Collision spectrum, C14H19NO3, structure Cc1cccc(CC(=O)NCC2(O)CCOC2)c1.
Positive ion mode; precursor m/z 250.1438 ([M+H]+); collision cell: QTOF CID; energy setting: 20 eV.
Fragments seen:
ProductMz|Abundance|assignment
82.0659|0.08|C5H8N+
83.0499|1.00|C5H7O+
100.0764|0.21|C5H10NO+
105.0704|0.40|C8H9+
118.0867|0.12|C5H12NO2+
134.0970|0.07|C9H12N+
162.0915|0.02|C10H12NO+
232.1336|0.20|C14H18NO2+
250.1441|0.24|C14H20NO3+
